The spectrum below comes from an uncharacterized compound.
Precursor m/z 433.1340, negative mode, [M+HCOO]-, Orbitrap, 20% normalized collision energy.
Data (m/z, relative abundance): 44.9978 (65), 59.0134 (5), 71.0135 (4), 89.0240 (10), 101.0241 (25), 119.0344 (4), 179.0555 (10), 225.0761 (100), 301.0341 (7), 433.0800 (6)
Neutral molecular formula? C17H24O10. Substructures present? ester, ketone, alcohol, methoxy, glycoside. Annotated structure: COC(=O)C1=COC(OC2OC(CO)C(O)C(O)C2O)C2C(C)CC(=O)C12. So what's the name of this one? Verbenalin. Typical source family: Verbenaceae.
